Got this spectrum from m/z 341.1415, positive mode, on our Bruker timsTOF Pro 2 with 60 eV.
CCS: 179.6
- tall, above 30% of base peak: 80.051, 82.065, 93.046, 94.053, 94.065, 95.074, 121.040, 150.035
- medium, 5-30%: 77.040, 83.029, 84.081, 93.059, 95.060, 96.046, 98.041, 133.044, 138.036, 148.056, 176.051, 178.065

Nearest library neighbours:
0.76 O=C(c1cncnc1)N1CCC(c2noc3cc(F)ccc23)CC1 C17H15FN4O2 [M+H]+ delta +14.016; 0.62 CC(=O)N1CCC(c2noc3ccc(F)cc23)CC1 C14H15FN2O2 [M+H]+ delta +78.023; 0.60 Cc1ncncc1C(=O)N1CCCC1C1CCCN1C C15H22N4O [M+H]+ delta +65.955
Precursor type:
[M+H]+
Formulas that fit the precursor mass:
C18H17FN4O2 (+2.0 ppm), C7H20ClF3N8O2 (-2.2 ppm), C13H26ClN2O4P (+6.9 ppm), C16H16F4N4 (+9.2 ppm), C17H25ClN2OS (-10.0 ppm); 63 CHNOPSFCl formulas within 10 ppm
Molecular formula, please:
C18H17FN4O2
Annotate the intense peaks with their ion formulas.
150.035 C8H5FNO+, 121.040 C6H5N2O+, 94.065 C6H8N+, 84.081 C5H10N+, 82.065 C5H8N+
Propose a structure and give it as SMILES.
c1ncc(CC(=O)N2CCC(c3noc4cc(F)ccc34)CC2)cn1
Title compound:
1-[4-(6-fluoro-1,2-benzoxazol-3-yl)piperidin-1-yl]-2-(pyrimidin-5-yl)ethan-1-one
